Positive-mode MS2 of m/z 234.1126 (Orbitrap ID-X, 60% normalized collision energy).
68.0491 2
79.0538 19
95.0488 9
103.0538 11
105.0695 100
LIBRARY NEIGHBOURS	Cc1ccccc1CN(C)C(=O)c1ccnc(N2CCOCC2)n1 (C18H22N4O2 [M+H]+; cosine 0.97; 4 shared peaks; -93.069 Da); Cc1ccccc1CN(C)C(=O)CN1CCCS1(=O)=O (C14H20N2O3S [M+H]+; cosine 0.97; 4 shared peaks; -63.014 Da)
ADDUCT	[M+H]+
FORMULA	C13H15NO3
FRAGMENTS	105.0695 C8H9+; 103.0538 C8H7+; 79.0538 C6H7+
SMILES	Cc1ccc(CN2CC(C(=O)O)CC2=O)cc1
